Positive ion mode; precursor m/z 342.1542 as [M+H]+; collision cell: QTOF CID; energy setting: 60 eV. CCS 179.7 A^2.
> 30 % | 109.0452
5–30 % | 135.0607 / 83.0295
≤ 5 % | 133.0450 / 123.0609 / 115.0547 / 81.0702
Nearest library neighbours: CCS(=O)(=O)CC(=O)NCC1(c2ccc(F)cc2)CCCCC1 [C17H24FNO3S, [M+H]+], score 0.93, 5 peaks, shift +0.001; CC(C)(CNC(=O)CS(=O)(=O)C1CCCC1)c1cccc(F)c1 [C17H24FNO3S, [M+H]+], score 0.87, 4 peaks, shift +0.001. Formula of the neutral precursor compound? C17H24FNO3S. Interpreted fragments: 135.0607 C9H8F+; 115.0547 C9H7+; 109.0452 C7H6F+. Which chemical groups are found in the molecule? amide; sulfone; benzene ring; aryl fluoride. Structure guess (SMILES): CC(CS(C)(=O)=O)C(=O)NC(c1ccccc1F)C1CCCC1.
